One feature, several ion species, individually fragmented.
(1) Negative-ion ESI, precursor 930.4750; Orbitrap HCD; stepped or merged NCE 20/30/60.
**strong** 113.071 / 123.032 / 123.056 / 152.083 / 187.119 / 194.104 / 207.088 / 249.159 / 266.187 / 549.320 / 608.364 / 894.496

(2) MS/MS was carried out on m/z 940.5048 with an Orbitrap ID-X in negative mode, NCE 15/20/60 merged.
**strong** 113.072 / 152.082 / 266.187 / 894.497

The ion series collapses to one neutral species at 895.5056 from 930.4750 as [M+Cl]-; 895.5066 from 940.5048 as [M+HCOO]-.
Elemental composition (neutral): C47H65N11O7
MS2 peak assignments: from the [M+Cl]- precursor, 894.496 C47H64N11O7-
What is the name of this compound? PMX-53
Top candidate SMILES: CC(=O)NC(Cc1ccccc1)C(=O)NC1CCCNC(=O)C(CCCN=C(N)N)NC(=O)C(Cc2c[nH]c3ccccc23)NC(=O)C(CC2CCCCC2)NC(=O)C2CCCN2C1=O
